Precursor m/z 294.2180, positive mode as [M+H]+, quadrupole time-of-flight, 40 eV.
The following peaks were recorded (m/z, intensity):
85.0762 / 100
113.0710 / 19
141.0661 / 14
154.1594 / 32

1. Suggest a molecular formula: C16H27N3O2
2. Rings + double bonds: 5
3. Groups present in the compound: amide, lactam, secondary amine, piperidine, piperazine
4. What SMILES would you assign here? O=C(CN1CCNCC1=O)N1CCC(C2CCCC2)CC1
